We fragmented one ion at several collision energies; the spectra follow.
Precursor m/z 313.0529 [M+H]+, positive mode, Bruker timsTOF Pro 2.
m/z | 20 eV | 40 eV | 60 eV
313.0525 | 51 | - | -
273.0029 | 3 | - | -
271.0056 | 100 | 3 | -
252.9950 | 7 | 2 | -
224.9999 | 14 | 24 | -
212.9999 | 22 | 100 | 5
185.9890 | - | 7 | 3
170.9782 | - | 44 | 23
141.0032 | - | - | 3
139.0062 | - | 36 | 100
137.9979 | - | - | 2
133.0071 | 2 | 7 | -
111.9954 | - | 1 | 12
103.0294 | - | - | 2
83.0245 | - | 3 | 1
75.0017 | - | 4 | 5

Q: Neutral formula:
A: C12H13ClN4O2S
Q: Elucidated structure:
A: CC(C)OCC(=O)Nc1nc(-c2ncccc2Cl)ns1
Q: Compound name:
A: N-[3-(3-chloropyridin-2-yl)-1,2,4-thiadiazol-5-yl]-2-(propan-2-yloxy)acetamide
